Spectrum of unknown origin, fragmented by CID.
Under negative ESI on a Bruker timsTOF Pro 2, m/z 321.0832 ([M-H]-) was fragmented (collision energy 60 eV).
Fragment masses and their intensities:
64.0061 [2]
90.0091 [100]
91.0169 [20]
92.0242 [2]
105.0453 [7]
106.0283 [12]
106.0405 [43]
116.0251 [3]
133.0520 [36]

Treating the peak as [M-H]- leaves a neutral of 321.0832 + 1.0073 = 322.0905 Da.
Within 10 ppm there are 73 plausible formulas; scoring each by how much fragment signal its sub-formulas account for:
C12H9F3N8 +0.8 ppm, 100%
C14H15FN4O2S +1.6 ppm, 100%
C13H14N4O6 -2.7 ppm, 100%
NOTE: C14H15FN4O2S and C12H9F3N8 tie on coverage -> reporting C14H15FN4O2S (+1.6 ppm, RDBE 9)
Fragments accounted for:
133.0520 C6H5N4-, loss of C8H9FO2S
105.0453 C6H5N2-, loss of C8H9FN2O2S
90.0091 C4N3-, loss of C10H14FNO2S
Compound: CC(C)n1cc(C#N)c(NS(=O)(=O)Cc2ccccc2F)n1; Formula: C14H15FN4O2S
